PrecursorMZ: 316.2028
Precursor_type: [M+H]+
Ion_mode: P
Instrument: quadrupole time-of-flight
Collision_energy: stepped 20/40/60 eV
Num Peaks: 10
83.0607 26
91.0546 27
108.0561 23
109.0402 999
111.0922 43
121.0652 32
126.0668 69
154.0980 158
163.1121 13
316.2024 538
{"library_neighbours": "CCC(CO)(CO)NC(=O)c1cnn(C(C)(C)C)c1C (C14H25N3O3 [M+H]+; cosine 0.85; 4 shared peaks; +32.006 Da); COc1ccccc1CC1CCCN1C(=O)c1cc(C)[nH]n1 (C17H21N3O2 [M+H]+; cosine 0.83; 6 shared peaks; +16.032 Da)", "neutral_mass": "315.1947", "candidate_formulas": "C9H27FN7O2P (+2.3 ppm), C18H25N3O2 (+2.7 ppm), C13H25F4N3O (+6.8 ppm), C15H29N3O2S (-8.0 ppm), C13H23F2N7 (-8.8 ppm); 18 CHNOPSFCl formulas within 10 ppm", "formula": "C18H25N3O2", "diagnostic_ions": "91.0546 = benzyl/tropylium", "groups": "amide; methoxy; benzene ring; pyrazole", "name": "1-ethyl-N-[1-(2-methoxyphenyl)-2-methylpropan-2-yl]-3-methyl-1H-pyrazole-5-carboxamide", "smiles": "c1(CC(C)(C)NC(=O)c2cc(C)nn2CC)ccccc1OC"}
